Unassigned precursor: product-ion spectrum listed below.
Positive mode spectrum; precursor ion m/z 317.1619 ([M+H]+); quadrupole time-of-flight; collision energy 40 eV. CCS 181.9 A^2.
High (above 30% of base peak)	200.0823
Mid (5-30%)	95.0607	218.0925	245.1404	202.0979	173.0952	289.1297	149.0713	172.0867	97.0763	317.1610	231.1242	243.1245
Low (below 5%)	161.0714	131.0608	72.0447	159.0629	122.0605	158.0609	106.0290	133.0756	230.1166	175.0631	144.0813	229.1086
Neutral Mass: 316.1535
Precursor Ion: C16H21N4O3+
Fragments: 245.1404 C13H17N4O+, 200.0823 C11H10N3O+, 95.0607 C5H7N2+
Formula: C16H20N4O3
Rdbe: 9
Groups: ester; amide; pyridine; pyrazole
Smiles: CCOC(=O)CN(C)C(=O)c1ccc(-n2nc(C)cc2C)nc1
